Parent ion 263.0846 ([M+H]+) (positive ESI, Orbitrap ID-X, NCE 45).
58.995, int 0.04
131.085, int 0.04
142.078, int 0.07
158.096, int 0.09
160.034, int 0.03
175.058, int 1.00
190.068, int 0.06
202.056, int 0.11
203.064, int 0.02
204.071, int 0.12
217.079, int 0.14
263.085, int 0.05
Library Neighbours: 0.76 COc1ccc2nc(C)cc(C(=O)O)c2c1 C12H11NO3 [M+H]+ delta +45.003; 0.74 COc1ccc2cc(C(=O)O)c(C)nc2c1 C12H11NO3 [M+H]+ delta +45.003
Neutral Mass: 262.0776
Candidate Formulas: C13H14N2O2S (-1.0 ppm), C7H13F3N2O5 (-1.3 ppm), C9H17ClF2O4 (-3.9 ppm); 18 CHNOPSFCl formulas within 5 ppm
Formula: C13H14N2O2S
Fragments: 217.079 C12H13N2S+, 204.071 C11H12N2S+, 202.056 C11H10N2S+, 190.068 C11H12NS+
Smiles: c1cc(-c2nc(N)sc2CC(=O)O)cc(C)c1C
